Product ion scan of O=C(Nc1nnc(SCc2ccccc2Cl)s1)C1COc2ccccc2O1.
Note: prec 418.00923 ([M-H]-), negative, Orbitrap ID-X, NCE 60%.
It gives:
235.01727, int 67
203.04521, int 324
183.96355, int 74
157.94794, int 61
151.99159, int 132
149.02359, int 238
130.96097, int 999
121.02882, int 307 (C7H5O2-)
108.02102, int 180
93.03397, int 48 (C6H5O-)
66.00919, int 22
57.97509, int 936
